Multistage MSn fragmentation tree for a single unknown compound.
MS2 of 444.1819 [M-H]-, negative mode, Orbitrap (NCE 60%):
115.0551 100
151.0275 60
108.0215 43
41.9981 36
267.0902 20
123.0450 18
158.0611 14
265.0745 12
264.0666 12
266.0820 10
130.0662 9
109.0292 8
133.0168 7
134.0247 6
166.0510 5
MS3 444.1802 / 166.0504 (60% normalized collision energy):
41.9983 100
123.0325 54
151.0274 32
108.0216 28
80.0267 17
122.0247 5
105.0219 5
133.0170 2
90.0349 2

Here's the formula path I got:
C27H26NO5-, minus C19H18O2 gives C8H8NO3-
Formula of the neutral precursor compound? C27H27NO5. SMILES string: COc1ccc(C(=O)NC2(C(=O)O)Cc3ccccc3C2)cc1OCCc1cccc(C)c1.
